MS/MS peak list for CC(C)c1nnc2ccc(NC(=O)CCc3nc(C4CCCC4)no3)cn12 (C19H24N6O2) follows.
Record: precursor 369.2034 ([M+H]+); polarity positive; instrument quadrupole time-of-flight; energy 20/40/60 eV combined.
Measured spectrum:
30-100% | 369.205 [C19H25N6O2+],259.120
5-30% | 301.142 [C14H17N6O2+],190.062,108.057 [C5H6N3+]
0-5% | 244.095,243.089,217.073,203.094 [C10H11N4O+],81.046 [C4H5N2+]
